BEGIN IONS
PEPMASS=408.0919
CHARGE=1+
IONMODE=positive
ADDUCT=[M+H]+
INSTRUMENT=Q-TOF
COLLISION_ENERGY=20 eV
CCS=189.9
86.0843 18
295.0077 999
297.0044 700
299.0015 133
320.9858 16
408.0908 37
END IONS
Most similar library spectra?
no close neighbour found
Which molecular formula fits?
C16H23Cl2N3O3S
Elemental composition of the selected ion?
C16H24Cl2N3O3S+
Assigned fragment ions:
295.0077 C10H13Cl2N2O2S+
Substructures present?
sulfonamide; urea; benzene ring; piperazine; aryl chloride
Structure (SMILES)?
CCC(CC)NC(=O)N1CCN(S(=O)(=O)c2cc(Cl)ccc2Cl)CC1
Compound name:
4-(2,5-dichlorobenzenesulfonyl)-N-(pentan-3-yl)piperazine-1-carboxamide
